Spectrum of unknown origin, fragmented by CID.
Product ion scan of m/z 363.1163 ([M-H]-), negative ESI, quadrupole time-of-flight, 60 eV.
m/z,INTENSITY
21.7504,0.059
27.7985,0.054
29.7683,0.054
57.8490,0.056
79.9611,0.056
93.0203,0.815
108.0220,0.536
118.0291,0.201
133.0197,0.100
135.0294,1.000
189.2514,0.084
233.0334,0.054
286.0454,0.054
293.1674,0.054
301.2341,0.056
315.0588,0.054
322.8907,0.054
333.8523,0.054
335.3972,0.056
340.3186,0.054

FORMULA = C18H18F2N2O4
SMILES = COc1ccc2c(c1)C(NC(=O)c1cncc(OCC(F)F)c1)CCO2
